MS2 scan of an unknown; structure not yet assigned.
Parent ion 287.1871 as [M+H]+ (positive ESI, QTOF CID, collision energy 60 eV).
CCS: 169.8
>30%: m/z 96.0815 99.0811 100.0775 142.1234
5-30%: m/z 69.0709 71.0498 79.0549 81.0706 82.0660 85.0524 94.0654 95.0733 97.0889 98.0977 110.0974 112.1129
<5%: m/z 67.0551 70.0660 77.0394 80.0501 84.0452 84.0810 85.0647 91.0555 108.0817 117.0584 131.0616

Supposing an [M+H]+ ion, M works out to 287.1871 - 1.0073 = 286.1798 Da.
Formula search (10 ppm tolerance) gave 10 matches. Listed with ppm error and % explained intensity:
C16H22N4O +1.6 ppm, 91%
C13H23FN4O2 -2.4 ppm, 90%
C14H27N2O2P -4.2 ppm, 89%
C15H27ClN2O -4.8 ppm, 88%
C9H19FN10 +7.0 ppm, 59%
The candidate C16H22N4O wins on explained fragment intensity; error +1.6 ppm, RDBE 8.
Main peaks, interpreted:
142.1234 C8H16NO+, loss of C8H7N3
100.0775 C5H10NO+, loss of C11H13N3
99.0811 C6H11O+, loss of C10H12N4
97.0889 C6H11N+, loss of C10H12N3O
96.0815 C6H10N+, loss of C10H13N3O
Each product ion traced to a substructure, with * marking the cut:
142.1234 *CN1CCC(C)C(OC)C1
97.0889 *C1CN(*)CCC1C
96.0815 *C1CN(*)CCC1C
These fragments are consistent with 3-methoxy-4-methyl-1-[(1-phenyl-1H-1,2,4-triazol-5-yl)methyl]piperidine, C16H22N4O (C1(OC)CN(Cc2ncnn2-c2ccccc2)CCC1C).
